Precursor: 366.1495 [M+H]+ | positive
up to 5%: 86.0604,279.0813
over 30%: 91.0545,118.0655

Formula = C17H23N3O4S
Fragments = 118.0655 C8H8N+, 91.0545 C7H7+
Diagnostic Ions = 91.0545 = benzyl/tropylium
Groups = tertiary amine, sulfonamide, benzene ring, morpholine
Smiles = Cc1noc(C)c1S(=O)(=O)NCc1ccc(CN2CCOCC2)cc1
Instrument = Bruker timsTOF Pro 2
Collision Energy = 40 eV
Ccs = 174.2
